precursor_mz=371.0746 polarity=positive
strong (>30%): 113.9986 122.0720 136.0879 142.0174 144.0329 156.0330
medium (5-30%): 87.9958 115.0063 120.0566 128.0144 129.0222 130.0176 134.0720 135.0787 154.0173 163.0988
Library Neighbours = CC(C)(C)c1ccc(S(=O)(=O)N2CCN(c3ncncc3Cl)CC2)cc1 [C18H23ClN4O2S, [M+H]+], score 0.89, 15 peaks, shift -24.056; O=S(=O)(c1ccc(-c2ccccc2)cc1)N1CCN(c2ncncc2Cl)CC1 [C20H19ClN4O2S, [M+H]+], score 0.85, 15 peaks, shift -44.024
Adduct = [M+H]+
Neutral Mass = 370.0667
Candidate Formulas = C9H16Cl2N8O4 (+0.5 ppm), C15H16ClFN4O2S (+1.8 ppm), C12H20Cl2F4N2S (+3.5 ppm), C10H16F2N6O3S2 (-5.4 ppm), C11H12FN8O4P (-8.1 ppm); 171 CHNOPSFCl formulas within 10 ppm
Formula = C15H16ClFN4O2S
Precursor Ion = C15H17ClFN4O2S+
Smiles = O=S(=O)(c1ccc(C)c(F)c1)N1CCN(c2ncncc2Cl)CC1
Instrument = Bruker timsTOF Pro 2
Collision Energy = 60 eV
Ccs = 180.1
